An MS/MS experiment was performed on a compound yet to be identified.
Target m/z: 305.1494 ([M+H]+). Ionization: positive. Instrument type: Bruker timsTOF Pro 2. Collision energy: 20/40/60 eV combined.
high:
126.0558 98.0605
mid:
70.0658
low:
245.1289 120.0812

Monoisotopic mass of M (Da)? 304.1423. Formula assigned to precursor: C16H21N2O4+. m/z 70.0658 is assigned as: C4H8N+. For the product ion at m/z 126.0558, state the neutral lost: C10H13NO2. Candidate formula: C16H20N2O4. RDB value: 8. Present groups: ester; amide; lactam; methoxy; benzene ring. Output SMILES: COC(=O)C(Cc1ccccc1)NC(=O)CN1CCCC1=O.
